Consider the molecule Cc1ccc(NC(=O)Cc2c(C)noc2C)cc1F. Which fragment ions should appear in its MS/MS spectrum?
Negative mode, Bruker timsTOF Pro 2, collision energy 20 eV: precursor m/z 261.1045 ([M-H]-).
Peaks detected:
69.035 / 7 | 92.052 / 7 | 108.046 / 2 | 110.062 / 79 | 124.057 / 12 | 136.040 / 5 | 220.077 / 7 | 261.105 / 100
Ion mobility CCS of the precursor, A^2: 162.6
